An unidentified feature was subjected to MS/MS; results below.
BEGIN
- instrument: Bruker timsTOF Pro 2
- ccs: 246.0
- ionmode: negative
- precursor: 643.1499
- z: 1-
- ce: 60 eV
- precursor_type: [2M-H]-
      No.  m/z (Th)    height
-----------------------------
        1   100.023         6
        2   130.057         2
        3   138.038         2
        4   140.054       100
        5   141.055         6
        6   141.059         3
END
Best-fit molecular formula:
C15H15FN2O3S
Best-matching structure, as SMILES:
CC(C)c1nc(CC(=O)Nc2ccc(F)c(C(=O)O)c2)cs1
